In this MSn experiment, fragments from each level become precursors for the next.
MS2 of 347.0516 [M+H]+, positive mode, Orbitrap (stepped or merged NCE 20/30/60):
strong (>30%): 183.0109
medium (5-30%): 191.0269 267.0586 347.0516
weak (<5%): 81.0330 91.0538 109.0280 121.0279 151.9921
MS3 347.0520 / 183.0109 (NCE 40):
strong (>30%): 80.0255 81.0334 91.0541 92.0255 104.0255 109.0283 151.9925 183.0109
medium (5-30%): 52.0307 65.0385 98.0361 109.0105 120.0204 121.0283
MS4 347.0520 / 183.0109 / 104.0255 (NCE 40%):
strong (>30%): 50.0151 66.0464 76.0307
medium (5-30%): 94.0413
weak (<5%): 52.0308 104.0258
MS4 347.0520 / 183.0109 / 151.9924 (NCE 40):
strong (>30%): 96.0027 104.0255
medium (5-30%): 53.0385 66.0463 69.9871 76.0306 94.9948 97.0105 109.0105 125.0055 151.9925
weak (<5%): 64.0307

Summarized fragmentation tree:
C16H15N2O3S2+, minus C8H8N2S gives C8H7O3S+, minus CH3O2S gives C7H4O+
C16H15N2O3S2+, minus C8H8N2S gives C8H7O3S+, minus CH3O gives C7H4O2S+
formula: C16H14N2O3S2
smiles: Cc1nc2cc(NC(=O)c3ccccc3S(C)(=O)=O)ccc2s1
